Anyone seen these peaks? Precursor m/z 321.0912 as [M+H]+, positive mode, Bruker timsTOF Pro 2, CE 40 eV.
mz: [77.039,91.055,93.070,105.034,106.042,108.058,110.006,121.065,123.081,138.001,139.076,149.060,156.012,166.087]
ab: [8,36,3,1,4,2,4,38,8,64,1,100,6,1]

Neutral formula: C15H16N2O4S
Candidate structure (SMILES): COc1cc(C(=O)NCCc2nc(C(=O)O)cs2)ccc1C
